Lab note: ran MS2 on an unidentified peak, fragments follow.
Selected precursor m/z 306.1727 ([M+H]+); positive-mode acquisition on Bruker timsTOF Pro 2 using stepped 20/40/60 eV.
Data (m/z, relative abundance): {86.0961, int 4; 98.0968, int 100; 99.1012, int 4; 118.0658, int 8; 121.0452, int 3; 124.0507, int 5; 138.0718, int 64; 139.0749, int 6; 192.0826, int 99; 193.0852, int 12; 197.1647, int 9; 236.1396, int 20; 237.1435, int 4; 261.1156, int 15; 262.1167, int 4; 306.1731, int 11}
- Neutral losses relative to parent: C2H7N (dimethylamine or ethylamine) to 261.1156
- Which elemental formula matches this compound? C15H20FN5O
- Structure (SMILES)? CN(C)C(CNC(=O)CCn1cncn1)c1cccc(F)c1
